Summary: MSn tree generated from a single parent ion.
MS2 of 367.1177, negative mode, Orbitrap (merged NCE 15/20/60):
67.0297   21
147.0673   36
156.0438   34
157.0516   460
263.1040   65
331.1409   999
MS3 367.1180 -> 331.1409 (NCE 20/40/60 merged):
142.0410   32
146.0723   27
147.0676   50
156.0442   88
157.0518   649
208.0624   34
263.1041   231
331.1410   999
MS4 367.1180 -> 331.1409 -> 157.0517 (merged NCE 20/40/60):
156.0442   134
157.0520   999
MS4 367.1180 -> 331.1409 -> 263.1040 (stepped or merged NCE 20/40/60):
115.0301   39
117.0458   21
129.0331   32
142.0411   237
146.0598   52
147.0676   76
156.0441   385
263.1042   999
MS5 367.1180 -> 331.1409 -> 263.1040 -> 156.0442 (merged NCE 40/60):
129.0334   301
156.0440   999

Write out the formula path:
C17H16ClN8- -(ClH)-> C17H15N8- -(C9H10N4)-> C8H5N4-
Adduct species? [M+Cl]-
Which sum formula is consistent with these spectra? C17H16N8
Class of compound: Organoheterocyclic compounds > Benzimidazoles
Can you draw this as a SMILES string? c1cc(Nc2cc(C3CC3)[nH]n2)nc(Nc2ccc3nc[nH]c3c2)n1
